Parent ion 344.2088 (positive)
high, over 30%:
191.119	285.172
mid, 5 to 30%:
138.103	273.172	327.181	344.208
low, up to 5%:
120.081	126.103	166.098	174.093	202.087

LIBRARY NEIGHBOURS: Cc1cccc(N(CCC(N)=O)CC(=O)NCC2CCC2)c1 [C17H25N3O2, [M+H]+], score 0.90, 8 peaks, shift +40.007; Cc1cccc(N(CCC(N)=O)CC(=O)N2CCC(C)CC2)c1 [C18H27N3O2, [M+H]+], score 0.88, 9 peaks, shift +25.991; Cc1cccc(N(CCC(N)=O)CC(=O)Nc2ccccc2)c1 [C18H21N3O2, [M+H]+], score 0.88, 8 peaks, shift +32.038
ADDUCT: [M+H]+
FORMULA: C18H25N5O2
SMILES: Cc1cccc(N(CCC(N)=O)CC(=O)Nc2c(C)nn(C)c2C)c1
NAME: 3-[(3-methylphenyl)({[(1,3,5-trimethyl-1H-pyrazol-4-yl)carbamoyl]methyl})amino]propanamide
INSTRUMENT: Bruker timsTOF Pro 2
COLLISION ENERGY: 20 eV
CCS: 186.5
